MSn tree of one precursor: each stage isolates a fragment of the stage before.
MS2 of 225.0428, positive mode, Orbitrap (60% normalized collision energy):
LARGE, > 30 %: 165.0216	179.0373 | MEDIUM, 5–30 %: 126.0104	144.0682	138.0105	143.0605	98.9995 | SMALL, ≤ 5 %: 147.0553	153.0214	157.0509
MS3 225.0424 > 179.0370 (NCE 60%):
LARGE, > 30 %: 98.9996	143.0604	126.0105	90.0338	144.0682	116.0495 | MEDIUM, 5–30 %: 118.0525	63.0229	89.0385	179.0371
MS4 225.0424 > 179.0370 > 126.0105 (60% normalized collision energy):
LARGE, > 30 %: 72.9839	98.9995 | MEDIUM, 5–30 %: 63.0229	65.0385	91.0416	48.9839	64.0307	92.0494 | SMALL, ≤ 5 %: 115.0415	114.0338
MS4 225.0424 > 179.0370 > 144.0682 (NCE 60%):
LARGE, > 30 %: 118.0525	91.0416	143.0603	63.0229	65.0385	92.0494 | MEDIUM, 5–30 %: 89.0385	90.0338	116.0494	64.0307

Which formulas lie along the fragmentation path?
C10H10ClN2O2+ -(CH2O2)-> C9H8ClN2+ -(C3H3N)-> C6H5ClN+
C10H10ClN2O2+ -(CH2O2)-> C9H8ClN2+ -(Cl)-> C9H8N2+
Question: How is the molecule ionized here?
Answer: [M+H]+
Question: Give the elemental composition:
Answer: C10H9ClN2O2
Question: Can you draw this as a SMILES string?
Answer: O=C(O)CCc1nc2c(Cl)cccc2[nH]1
